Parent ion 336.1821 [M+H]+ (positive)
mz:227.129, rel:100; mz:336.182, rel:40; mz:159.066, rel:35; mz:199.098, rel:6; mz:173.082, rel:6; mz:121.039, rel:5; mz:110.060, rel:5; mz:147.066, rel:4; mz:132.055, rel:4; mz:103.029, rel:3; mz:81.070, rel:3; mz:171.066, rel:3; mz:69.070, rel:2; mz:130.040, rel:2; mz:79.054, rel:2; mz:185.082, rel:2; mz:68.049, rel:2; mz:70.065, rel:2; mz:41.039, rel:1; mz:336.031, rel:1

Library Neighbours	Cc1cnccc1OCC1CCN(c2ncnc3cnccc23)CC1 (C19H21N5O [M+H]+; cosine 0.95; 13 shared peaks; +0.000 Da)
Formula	C19H21N5O
Fragments	227.129 C13H15N4+, 199.098 C11H11N4+, 159.066 C8H7N4+
Rdbe	12
Smiles	Cc1cc(OCC2CCN(c3ncnc4ncccc34)CC2)ccn1
Instrument	Orbitrap ID-X, MSn scans merged into one pseudo-MS2
Collision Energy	stepped or merged NCE 20/30/40/60
